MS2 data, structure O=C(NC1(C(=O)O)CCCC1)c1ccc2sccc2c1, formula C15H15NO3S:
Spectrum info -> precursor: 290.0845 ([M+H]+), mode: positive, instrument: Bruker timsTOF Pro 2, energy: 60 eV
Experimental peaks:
161.006 = 10
135.006 = 6
133.011 = 100
89.039 = 41
